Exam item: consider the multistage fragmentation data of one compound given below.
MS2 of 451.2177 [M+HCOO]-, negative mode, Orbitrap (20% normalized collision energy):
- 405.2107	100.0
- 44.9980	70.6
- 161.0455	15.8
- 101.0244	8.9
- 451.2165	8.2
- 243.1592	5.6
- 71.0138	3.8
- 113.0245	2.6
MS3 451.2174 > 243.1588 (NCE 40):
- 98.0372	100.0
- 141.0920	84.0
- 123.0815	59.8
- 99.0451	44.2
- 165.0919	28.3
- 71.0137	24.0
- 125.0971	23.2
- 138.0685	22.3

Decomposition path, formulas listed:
C20H35O11- -(C7H12O7)-> C13H23O4-
What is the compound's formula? C19H34O9
Give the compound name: 2,4-Dihydroxy-4-[(1E)-3-hydroxy-1-buten-1-yl]-3,5,5-trimethylcyclohexyl beta-D-glucopyranoside
Predicted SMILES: CC(O)C=CC1(O)C(C)C(O)C(OC2OC(CO)C(O)C(O)C2O)CC1(C)C
